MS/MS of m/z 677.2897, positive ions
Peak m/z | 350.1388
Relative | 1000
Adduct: [2M+Na]+
Formula: C17H18FN5O
Instrument: Bruker timsTOF Pro 2
Collision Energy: 20 eV
Ccs: 264.4
